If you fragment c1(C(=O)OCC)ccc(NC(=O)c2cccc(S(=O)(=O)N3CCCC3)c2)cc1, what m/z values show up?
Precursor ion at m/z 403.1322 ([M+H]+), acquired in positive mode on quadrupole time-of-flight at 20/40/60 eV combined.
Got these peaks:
70.066 137
104.027 68
105.033 112
121.028 400
168.994 253
170.060 74
170.069 104
190.083 94
198.054 252
224.071 93
238.053 172
238.063 57
357.079 129
357.093 999
358.085 115
403.134 89
CCS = 191.2
